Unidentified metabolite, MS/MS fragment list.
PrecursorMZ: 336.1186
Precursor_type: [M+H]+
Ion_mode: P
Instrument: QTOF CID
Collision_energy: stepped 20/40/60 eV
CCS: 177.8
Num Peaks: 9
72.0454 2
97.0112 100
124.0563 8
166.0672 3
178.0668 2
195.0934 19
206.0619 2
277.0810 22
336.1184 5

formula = C16H18FN3O2S
smiles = NC(=O)CCN(CC(=O)NCc1cccs1)c1ccc(F)cc1
name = 3-[(4-fluorophenyl)({[(thiophen-2-yl)methyl]carbamoyl}methyl)amino]propanamide
